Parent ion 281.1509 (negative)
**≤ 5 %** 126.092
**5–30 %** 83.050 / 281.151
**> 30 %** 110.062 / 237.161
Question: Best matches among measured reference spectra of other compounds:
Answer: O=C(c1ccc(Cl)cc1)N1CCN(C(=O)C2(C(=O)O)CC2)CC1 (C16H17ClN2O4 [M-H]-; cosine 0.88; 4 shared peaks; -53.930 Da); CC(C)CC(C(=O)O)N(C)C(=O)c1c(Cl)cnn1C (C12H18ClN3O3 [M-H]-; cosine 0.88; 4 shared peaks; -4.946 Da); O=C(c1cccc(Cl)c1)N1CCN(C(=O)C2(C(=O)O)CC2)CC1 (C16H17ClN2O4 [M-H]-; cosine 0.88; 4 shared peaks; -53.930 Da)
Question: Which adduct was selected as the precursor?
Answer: [M-H]-
Question: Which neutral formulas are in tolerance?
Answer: C14H22N2O4 (+0.8 ppm), C13H27ClO4 (-5.7 ppm), C14H25ClF2O (+7.0 ppm), C12H19FN6O (-8.0 ppm); 17 CHNOPSFCl formulas within 10 ppm
Question: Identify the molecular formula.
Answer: C14H22N2O4
Question: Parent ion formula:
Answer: C14H21N2O4-
Question: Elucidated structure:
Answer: CC(C)(C)C(=O)N1CCN(C(=O)C2(C(=O)O)CC2)CC1
Question: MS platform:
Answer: Bruker timsTOF Pro 2
Question: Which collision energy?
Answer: 20/40/60 eV combined
Question: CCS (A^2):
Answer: 173.0
